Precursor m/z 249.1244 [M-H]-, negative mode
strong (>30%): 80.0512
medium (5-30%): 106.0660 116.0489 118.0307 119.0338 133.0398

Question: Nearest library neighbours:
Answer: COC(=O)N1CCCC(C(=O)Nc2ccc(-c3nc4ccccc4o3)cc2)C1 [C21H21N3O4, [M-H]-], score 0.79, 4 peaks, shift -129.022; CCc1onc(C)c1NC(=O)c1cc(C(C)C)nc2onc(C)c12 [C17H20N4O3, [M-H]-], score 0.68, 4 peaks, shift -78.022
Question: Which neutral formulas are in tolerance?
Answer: C13H18N2O3 (-0.3 ppm), C10H19FN2O4 (-4.8 ppm), C13H21ClF2 (+6.8 ppm); 9 CHNOPSFCl formulas within 10 ppm
Question: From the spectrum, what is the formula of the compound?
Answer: C13H18N2O3
Question: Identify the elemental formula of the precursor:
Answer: C13H17N2O3-
Question: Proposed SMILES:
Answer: CC(CN(C(=O)c1cccn1C)C1CC1)C(=O)O
Question: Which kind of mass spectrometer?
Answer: Bruker timsTOF Pro 2
Question: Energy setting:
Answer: 60 eV
Question: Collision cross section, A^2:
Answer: 169.6
